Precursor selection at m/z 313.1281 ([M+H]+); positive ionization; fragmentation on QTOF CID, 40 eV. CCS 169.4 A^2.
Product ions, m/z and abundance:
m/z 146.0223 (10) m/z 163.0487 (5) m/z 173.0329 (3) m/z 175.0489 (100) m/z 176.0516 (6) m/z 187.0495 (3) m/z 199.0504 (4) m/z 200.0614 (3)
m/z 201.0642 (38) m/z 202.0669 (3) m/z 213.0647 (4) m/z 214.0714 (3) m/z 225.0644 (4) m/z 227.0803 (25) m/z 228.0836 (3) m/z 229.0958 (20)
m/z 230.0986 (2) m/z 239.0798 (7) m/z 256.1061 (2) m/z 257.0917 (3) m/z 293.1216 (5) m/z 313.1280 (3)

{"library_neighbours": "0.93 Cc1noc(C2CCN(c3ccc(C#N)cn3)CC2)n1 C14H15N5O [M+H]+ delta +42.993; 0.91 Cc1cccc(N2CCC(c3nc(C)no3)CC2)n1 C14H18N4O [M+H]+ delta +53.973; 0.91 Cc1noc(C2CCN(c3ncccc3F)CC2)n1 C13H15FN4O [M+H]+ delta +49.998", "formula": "C14H15F3N4O", "fragments": "293.1216 C14H15F2N4O+, 229.0958 C11H12F3N2+, 227.0803 C11H10F3N2+, 201.0642 C9H8F3N2+, 199.0504 C9H6F3N2+, 175.0489 C7H6F3N2+, 163.0487 C6H6F3N2+, 146.0223 C6H3F3N+", "smiles": "C1CN(c2ccc(C(F)(F)F)cn2)CCC1c1nc(C)no1"}
